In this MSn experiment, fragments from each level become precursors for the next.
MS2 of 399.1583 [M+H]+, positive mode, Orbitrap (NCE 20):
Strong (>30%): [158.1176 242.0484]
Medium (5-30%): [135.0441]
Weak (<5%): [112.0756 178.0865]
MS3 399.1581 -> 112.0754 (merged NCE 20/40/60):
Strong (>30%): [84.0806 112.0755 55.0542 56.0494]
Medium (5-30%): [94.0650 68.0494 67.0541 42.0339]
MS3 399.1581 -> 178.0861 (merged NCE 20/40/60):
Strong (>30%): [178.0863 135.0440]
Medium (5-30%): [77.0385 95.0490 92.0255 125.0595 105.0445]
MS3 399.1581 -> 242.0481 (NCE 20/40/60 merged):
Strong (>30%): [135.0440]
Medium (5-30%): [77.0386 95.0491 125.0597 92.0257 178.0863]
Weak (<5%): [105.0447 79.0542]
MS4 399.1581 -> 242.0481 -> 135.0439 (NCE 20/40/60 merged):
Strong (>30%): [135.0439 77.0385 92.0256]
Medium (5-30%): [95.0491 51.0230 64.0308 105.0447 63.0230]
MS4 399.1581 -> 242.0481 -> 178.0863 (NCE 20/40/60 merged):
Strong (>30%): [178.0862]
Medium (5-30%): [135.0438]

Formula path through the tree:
C18H27N2O6S+ -(C12H17NO5S)-> C6H10NO+
C18H27N2O6S+ -(C8H15NO4S)-> C10H12NO2+
C18H27N2O6S+ -(C8H15NO2)-> C10H12NO4S+ -(C2H5NO2S)-> C8H7O2+
C18H27N2O6S+ -(C8H15NO2)-> C10H12NO4S+ -(O2S)-> C10H12NO2+
1. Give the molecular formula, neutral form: C18H26N2O6S
2. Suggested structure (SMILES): CCOC(=O)C1CCN(S(=O)(=O)CCNC(=O)c2ccc(OC)cc2)CC1
